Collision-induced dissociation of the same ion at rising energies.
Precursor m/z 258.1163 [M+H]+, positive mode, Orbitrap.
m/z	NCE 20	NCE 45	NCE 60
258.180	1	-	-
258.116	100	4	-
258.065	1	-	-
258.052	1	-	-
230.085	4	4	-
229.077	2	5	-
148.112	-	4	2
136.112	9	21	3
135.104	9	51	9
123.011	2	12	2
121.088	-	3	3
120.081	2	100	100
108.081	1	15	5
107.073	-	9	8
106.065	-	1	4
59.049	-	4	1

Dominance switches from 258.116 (C12H20NO3S+) to 120.081 (C8H10N+) across the collision energy range.
formula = C12H19NO3S
class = Benzenoids > Benzene and substituted derivatives > Toluenes
smiles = CCN(CCCS(=O)(=O)O)c1cccc(C)c1
